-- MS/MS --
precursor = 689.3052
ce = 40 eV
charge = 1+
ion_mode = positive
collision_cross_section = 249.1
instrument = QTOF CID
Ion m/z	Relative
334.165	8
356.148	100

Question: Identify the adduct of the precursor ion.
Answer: [2M+Na]+
Question: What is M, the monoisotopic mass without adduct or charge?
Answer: 333.1576
Question: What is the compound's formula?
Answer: C18H23NO5
Question: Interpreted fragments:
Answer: 356.148 C18H23NNaO5+
